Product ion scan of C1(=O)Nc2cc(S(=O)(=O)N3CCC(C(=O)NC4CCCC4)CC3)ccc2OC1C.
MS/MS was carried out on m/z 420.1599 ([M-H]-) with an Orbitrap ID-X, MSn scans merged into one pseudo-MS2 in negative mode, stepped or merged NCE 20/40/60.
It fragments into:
77.965	7	NO2S-
79.981	9	H2NO2S-
94.030	28	C5H4NO-
106.030	8	C6H4NO-
108.022	8
108.046	20	C6H6NO-
118.030	21	C7H4NO-
121.041	49
122.025	50
133.017	10	C7H3NO2-
134.025	19	C7H4NO2-
134.061	9	C8H8NO-
144.045	13	C9H6NO-
149.048	22	C8H7NO2-
161.048	24	C9H7NO2-
162.056	64	C9H8NO2-
177.043	37
185.002	32	C6H5N2O3S-
241.029	100	C9H9N2O4S-
420.160	34	C20H26N3O5S-
